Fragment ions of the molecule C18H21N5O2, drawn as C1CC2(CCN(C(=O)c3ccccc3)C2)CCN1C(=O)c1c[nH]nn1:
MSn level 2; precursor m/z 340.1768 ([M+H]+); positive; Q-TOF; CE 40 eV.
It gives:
**BIG PEAKS, > 30 %** 105.034 [C7H5O+]
**MID-SIZE PEAKS, 5–30 %** 243.150 [C15H19N2O+] 204.114 [C11H14N3O+] 122.097 [C8H12N+] 93.071 [C7H9+] 77.040 [C6H5+] 70.030 [C3H4NO+]
**SMALL PEAKS, ≤ 5 %** 80.050 [C5H6N+]
